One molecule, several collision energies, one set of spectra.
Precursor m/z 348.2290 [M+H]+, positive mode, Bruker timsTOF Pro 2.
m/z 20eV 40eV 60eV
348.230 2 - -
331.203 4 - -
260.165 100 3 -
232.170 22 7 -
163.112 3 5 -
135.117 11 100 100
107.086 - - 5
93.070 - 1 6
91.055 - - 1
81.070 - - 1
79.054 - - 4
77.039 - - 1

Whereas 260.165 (C16H22NO2+) is the most intense fragment under gentle conditions, 135.117 (C10H15+) prevails under harsh ones.
Base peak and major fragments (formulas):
260.165 C16H22NO2+; 232.170 C15H22NO+; 135.117 C10H15+
Determine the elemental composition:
C19H29N3O3
Output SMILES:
CC(NC(=O)C1CCCN1C(=O)C12CC3CC(CC(C3)C1)C2)C(N)=O
Name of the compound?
2-{[1-(adamantane-1-carbonyl)pyrrolidin-2-yl]formamido}propanamide
